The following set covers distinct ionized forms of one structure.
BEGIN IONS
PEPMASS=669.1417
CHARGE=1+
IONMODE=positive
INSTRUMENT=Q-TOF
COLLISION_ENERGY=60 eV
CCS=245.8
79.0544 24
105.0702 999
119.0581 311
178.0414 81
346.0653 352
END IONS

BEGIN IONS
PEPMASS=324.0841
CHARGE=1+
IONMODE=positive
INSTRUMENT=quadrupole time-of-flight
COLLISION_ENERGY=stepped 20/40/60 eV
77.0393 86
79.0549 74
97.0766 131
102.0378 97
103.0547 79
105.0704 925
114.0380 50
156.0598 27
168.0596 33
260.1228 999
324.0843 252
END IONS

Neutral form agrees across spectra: 323.0762 from 669.1417 as [2M+Na]+, 323.0768 from 324.0841 as [M+H]+.
Formula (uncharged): C14H17N3O2S2. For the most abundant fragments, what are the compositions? from the [M+H]+ precursor, 105.0704 C8H9+; 103.0547 C8H7+; 79.0549 C6H7+; 77.0393 C6H5+. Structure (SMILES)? Cc1ccccc1CS(=O)(=O)c1nnc(N2CCCC2)s1.
